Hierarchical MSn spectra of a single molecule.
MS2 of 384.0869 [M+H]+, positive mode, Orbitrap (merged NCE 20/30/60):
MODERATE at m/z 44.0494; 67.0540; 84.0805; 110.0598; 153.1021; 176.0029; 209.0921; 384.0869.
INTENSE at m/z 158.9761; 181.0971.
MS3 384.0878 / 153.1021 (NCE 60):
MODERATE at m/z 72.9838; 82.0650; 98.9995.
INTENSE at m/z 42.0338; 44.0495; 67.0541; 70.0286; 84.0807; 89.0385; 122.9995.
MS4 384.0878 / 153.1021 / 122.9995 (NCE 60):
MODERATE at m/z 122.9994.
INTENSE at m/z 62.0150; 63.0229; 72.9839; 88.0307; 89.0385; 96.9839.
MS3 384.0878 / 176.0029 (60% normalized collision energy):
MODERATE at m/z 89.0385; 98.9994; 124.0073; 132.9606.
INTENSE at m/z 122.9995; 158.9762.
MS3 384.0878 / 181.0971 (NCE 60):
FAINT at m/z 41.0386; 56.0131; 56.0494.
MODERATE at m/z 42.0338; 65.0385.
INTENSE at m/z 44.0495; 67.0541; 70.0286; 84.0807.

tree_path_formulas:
C17H20Cl2N3O3+, minus C9H7Cl2NO2 gives C8H13N2O+
C17H20Cl2N3O3+, minus C10H12N2O3 gives C7H8Cl2N+
C17H20Cl2N3O3+, minus C8H7Cl2NO gives C9H13N2O2+
Formula: C17H19Cl2N3O3
Smiles: CC(C(=O)NCc1ccc(Cl)cc1Cl)N1C(=O)NC2(CCCC2)C1=O
